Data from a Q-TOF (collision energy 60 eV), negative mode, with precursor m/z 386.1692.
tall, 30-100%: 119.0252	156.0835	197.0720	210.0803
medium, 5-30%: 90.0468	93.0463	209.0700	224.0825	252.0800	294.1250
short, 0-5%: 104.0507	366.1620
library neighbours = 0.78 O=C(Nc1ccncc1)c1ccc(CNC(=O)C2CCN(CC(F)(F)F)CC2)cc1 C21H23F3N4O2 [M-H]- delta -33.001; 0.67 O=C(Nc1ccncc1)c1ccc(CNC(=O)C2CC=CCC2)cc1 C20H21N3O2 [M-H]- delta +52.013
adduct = [M-H]-
candidate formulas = C16H29N5O2S2 (+0.5 ppm), C13H25ClF3N7O (+0.9 ppm), C21H23F2N3O2 (+1.7 ppm), C15H33NO6S2 (+4.0 ppm), C26H23F2N (-8.7 ppm); 81 CHNOPSFCl formulas within 10 ppm
formula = C21H23F2N3O2
smiles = CC1(C(=O)NCc2ccc(C(=O)Nc3ccncc3)cc2)CCC(F)(F)CC1
